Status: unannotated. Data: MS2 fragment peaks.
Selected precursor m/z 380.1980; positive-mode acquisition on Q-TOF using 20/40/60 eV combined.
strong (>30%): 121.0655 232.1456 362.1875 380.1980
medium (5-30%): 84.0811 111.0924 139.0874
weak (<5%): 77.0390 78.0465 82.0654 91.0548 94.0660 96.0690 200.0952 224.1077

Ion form [M+H]+; neutral M computed as 380.1980 - 1.0073 = 379.1907.
10 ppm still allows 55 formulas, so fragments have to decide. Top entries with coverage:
C19H26FN3O4 0.0 ppm, 99%
C15H25N9OS +1.2 ppm, 100%
C22H25N3O3 +3.0 ppm, 100%
C12H23F2N9O3 +4.0 ppm, 100%
C16H26N7O2P +5.7 ppm, 100%
Parsimony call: C22H25N3O3 (+3.0 ppm, RDBE 12) beats C15H25N9OS, which covers the fragments equally but needs more heteroatom kinds.
Going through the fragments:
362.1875 C22H24N3O2+, loss of water (H2O)
232.1456 C13H18N3O+, loss of C9H8O2
139.0874 C7H11N2O+, loss of C15H15NO2
121.0655 C8H9O+, loss of C14H17N3O2; methoxybenzyl
111.0924 C6H11N2+, loss of C16H15NO3
Possible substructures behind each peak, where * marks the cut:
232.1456 *Nc1c(C(C)C)n(C)n(-c2ccccc2)c1=O
139.0874 *c1c(C(C)C)n(C)n(*)c1=O
121.0655 *Cc1ccc(OC)cc1
Answer: 2-(4-methoxyphenyl)-N-[1-methyl-3-oxo-2-phenyl-5-(propan-2-yl)-2,3-dihydro-1H-pyrazol-4-yl]acetamide; C22H25N3O3; COc1ccc(CC(=O)Nc2c(C(C)C)n(C)n(-c3ccccc3)c2=O)cc1
